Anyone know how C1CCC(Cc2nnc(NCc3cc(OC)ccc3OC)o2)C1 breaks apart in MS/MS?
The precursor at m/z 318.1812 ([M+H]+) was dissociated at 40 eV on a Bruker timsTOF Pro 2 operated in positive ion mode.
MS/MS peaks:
77.0398:6[C6H5+] 91.0554:21[C7H7+] 106.0420:2 108.0579:3 121.0655:100[C8H9O+] 123.0814:13[C8H11O+] 151.0759:48[C9H11O2+]
CCS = 181.1
